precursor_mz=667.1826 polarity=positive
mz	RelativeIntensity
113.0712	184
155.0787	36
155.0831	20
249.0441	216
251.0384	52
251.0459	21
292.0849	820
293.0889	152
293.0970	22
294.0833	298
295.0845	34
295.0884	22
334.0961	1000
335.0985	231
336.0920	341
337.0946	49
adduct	[2M+H]+
formula	C16H16ClN3O3
fragments	334.0961 C16H17ClN3O3+, 292.0849 C14H15ClN3O2+, 113.0712 C5H9N2O+
rdbe	10
smiles	N1(C(C)=O)CCN(C(=O)c2cc(-c3cccc(Cl)c3)on2)CC1
instrument	Bruker timsTOF Pro 2
collision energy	stepped 20/40/60 eV
ccs	253.2
